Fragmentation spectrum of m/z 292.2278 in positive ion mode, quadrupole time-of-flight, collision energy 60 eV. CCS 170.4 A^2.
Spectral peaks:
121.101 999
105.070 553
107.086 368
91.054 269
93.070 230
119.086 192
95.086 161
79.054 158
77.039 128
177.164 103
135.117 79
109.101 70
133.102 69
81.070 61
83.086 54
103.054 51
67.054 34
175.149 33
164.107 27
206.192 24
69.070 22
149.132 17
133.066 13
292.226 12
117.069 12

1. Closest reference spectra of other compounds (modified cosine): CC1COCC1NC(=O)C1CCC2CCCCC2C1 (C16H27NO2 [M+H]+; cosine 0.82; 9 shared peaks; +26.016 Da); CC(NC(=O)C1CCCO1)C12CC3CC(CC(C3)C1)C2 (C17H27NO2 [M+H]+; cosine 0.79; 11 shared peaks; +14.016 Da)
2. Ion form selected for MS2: [M+H]+
3. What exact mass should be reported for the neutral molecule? 291.2198
4. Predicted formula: C18H29NO2
5. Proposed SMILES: CC12CC3(C)CC(C)(C1)CC(C(=O)N1CC(CO)C1)(C2)C3
